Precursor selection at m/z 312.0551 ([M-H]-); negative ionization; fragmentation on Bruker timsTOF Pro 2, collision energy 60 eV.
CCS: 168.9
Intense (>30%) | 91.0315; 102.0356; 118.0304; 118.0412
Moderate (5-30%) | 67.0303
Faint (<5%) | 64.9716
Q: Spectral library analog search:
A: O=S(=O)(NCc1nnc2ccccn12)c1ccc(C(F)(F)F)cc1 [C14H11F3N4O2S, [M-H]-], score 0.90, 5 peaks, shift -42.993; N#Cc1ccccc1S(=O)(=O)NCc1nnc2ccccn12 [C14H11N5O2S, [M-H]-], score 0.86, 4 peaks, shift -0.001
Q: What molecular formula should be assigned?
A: C14H11N5O2S
Q: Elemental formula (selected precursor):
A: C14H10N5O2S-
Q: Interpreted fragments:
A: 118.0412 C6H4N3-; 102.0356 C7H4N-; 64.9716 HO2S-
Q: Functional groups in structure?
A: nitrile; sulfonamide; benzene ring; pyridine
Q: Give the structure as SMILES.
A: N#Cc1ccc(S(=O)(=O)NCc2nnc3ccccn23)cc1
